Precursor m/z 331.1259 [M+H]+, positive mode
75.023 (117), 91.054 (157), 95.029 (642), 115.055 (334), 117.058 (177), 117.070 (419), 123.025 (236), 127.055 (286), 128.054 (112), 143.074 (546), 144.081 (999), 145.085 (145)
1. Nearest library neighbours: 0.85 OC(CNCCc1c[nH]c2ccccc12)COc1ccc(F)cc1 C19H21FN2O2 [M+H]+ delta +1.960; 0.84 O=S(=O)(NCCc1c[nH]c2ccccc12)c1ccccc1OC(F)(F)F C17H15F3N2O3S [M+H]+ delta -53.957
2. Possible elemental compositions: C18H16F2N2O2 (+1.9 ppm), C20H23ClS (-6.9 ppm), C9H22N4O7S (-7.0 ppm), C14H22ClF3O3 (-7.1 ppm), C17H24Cl2O2 (+10.0 ppm); 66 CHNOPSFCl formulas within 10 ppm
3. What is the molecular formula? C18H16F2N2O2
4. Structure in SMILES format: O=C(NCCc1c[nH]c2ccccc12)c1ccccc1OC(F)F
5. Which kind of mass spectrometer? Bruker timsTOF Pro 2
6. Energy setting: 60 eV
7. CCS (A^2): 168.9
